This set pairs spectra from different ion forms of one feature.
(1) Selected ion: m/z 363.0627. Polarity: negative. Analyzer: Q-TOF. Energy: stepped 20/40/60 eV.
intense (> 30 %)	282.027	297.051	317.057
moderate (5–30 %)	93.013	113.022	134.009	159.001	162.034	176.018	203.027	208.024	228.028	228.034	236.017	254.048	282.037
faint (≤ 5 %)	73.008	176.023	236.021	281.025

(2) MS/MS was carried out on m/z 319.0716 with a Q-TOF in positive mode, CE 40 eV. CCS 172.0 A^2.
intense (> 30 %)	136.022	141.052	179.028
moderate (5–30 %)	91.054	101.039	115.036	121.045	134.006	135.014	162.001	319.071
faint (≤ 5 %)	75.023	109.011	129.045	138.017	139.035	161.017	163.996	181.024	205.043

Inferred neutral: 318.0645 from 363.0627 as [M+HCOO]-, 318.0643 from 319.0716 as [M+H]+
{"formula": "C16H12F2N2OS", "fragments": "from the [M+H]+ precursor, 179.028 C8H7N2OS+, 162.001 C8H4NOS+, 141.052 C8H7F2+, 136.022 C7H6NS+, 101.039 C8H5+", "smiles": "CC(NC(=O)c1ccc2ncsc2c1)c1cccc(F)c1F", "name": "N-[1-(2,3-difluorophenyl)ethyl]-1,3-benzothiazole-6-carboxamide"}
